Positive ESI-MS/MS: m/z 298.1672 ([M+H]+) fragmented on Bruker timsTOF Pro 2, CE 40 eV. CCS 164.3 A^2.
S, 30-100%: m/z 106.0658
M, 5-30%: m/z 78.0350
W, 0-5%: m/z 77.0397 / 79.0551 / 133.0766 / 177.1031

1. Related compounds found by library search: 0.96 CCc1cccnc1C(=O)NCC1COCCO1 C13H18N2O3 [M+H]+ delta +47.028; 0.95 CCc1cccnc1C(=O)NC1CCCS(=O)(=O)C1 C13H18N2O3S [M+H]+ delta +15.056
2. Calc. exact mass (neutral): 297.1590
3. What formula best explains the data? C16H19N5O
4. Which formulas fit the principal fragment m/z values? 133.0766 C8H9N2+; 106.0658 C7H8N+; 78.0350 C5H4N+; 77.0397 C6H5+
5. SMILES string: CCc1cccnc1C(=O)N1CCN(c2cnccn2)CC1
